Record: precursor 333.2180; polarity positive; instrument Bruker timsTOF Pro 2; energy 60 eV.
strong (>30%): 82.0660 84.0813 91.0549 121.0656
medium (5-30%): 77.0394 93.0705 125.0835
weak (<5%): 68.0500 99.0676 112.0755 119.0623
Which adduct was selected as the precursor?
[M+H]+
Deduce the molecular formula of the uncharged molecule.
C19H28N2O3
What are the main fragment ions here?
121.0656 C8H9O+, 93.0705 C7H9+, 91.0549 C7H7+, 84.0813 C5H10N+, 82.0660 C5H8N+
Do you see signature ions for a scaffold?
84.0813 = tetrahydropyridinium (piperidine type), 77.0394 = phenyl
Give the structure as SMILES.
Cc1ccc(OCC(=O)NC2CCN(C(=O)CC(C)C)CC2)cc1
